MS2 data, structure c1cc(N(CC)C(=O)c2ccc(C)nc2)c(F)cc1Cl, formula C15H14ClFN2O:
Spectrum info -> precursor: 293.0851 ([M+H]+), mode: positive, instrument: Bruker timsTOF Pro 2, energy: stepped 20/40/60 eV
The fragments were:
large (over 30%)	293.0860, 93.0579
medium (5 to 30%)	265.0545, 122.0605, 92.0502
small (up to 5%)	78.0346
